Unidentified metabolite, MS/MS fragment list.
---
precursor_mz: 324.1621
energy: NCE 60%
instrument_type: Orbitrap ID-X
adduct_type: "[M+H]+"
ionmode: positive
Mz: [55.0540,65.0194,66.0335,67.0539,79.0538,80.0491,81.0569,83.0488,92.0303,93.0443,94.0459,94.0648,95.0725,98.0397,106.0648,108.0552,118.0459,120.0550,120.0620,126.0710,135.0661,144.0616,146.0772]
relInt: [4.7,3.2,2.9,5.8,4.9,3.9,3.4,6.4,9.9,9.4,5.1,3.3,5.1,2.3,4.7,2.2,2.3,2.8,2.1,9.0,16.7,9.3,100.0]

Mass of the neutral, [M+H]+ basis: 324.1621 - 1.0073 = 323.1548 Da
Formula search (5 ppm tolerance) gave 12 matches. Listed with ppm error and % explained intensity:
C14H23F2NO5 +1.2 ppm, 84%
C15H27F2NS2 -1.5 ppm, 81%
C15H19F2N5O -2.9 ppm, 100%
m/z 135.0661 fits C15H19F2N5O (as C6H7N4+) and rules out C14H23F2NO5.
Selected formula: C15H19F2N5O (error -2.9 ppm, RDBE 8).
Assign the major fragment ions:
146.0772 C7H10F2N+, loss of C8H10N4O
135.0661 C6H7N4+, loss of C9H13F2NO
126.0710 C7H9FN+, loss of C8H11FN4O
94.0459 C3H6F2N+, loss of C12H14N4O
93.0443 C5H5N2+, loss of C10H15F2N3O
92.0303 C3H4F2N+, loss of C12H16N4O
79.0538 C6H7+, loss of C9H13F2N5O
67.0539 C5H7+, loss of C10H13F2N5O
55.0540 C4H7+, loss of C11H13F2N5O
Fragment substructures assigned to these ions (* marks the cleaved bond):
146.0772 *C1CCN(CC(F)F)CC1
93.0443 *c1ncncc1C
Match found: C15H19F2N5O / Cc1cncnc1-c1noc(CC2CCN(CC(F)F)CC2)n1
